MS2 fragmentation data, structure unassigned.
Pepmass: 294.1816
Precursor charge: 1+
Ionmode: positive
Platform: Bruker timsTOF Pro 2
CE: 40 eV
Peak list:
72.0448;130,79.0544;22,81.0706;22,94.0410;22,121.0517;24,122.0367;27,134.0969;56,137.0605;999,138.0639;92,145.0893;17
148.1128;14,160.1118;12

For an [M+H]+ ion, the uncharged species has mass 294.1816 - 1.0073 = 293.1743 Da.
Tolerance 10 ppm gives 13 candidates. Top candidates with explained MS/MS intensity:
C8H23N9OS -1.0 ppm, 83%
C15H23N3O3 +1.3 ppm, 94%
C12H24FN3O4 -2.6 ppm, 92%
C10H24ClN7O +4.2 ppm, 83%
Candidate C15H23N3O3 preferred (+1.3 ppm, RDBE 6); candidates such as C12H24FN3O4 achieve the same coverage only with more heteroatom kinds.
Going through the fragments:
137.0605 C8H9O2+, loss of C7H15N3O
134.0969 C9H12N+, loss of C6H12N2O3
72.0448 C3H6NO+, loss of C12H18N2O2
Pretty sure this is CCc1cc(C)c(C(=O)N2CCN(C(=O)N(C)C)CC2)o1 - formula checks out as C15H23N3O3.
